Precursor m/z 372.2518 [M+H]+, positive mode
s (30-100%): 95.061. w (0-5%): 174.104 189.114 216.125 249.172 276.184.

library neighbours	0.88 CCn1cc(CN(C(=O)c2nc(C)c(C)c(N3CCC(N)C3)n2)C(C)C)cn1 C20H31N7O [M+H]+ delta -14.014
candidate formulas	C13H31F2N7O3 (-3.0 ppm), C19H29N7O (+3.1 ppm), C15H34FN3O6 (+3.7 ppm), C19H37N3S2 (+4.4 ppm), C16H35F2N3O2S (+7.3 ppm); 25 CHNOPSFCl formulas within 10 ppm
formula	C19H29N7O
fragments	95.061 C5H7N2+
groups	amide; primary amine; pyrrolidine; pyrazole; pyrimidine
smiles	O=C(c1nc(C)c(C)c(N2CCC(N)C2)n1)N(Cc1cnn(C)c1)C(C)C
instrument	Bruker timsTOF Pro 2
collision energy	40 eV
ccs	192.6
